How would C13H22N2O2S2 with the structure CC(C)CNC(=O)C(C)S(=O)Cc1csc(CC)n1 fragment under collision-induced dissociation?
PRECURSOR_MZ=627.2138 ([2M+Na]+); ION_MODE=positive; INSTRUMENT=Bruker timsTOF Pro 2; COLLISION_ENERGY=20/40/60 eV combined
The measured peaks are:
325.1016:100 <C13H22N2NaO2S2+>,150.0902:10,198.0020:6 <C6H9NNaOS2+>
CCS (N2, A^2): 257.2
